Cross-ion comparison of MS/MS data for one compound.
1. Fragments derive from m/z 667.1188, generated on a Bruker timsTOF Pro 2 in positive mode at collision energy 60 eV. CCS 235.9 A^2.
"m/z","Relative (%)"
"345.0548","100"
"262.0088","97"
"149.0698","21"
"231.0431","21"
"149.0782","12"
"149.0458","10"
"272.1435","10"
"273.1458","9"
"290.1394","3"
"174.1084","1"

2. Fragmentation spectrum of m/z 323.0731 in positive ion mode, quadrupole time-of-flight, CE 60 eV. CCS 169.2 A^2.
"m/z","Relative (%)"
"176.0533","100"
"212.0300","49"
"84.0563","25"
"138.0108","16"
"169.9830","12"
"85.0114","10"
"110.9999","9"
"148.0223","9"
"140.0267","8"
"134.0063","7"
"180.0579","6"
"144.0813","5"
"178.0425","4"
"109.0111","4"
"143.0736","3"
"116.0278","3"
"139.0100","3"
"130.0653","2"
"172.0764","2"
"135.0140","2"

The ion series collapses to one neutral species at 322.0648 from 667.1188 as [2M+Na]+; 322.0658 from 323.0731 as [M+H]+.
1. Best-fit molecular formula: C14H15ClN4OS
2. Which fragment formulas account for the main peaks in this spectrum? from the [2M+Na]+ precursor, 345.0548 C14H15ClN4NaOS+
3. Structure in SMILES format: Cn1cnnc1SC1CCCN(c2ccccc2Cl)C1=O
